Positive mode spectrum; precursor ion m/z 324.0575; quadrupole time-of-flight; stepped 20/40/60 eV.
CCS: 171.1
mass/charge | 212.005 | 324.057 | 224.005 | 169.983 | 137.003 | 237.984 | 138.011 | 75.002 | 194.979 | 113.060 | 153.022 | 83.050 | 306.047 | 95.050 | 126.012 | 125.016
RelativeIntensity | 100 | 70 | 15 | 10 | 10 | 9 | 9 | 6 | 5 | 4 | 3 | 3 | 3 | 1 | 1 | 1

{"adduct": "[M+H]+", "candidate_formulas": "C14H14ClN3O2S (+2.2 ppm), C9H8F3N5O5 (+7.6 ppm), C10H18N3O3PS2 (-7.7 ppm); 87 CHNOPSFCl formulas within 10 ppm", "formula": "C14H14ClN3O2S", "name": "N-[5-(2-chlorophenyl)-1,3,4-thiadiazol-2-yl]-5-methyloxolane-3-carboxamide", "smiles": "CC1CC(C(=O)Nc2nnc(-c3ccccc3Cl)s2)CO1"}
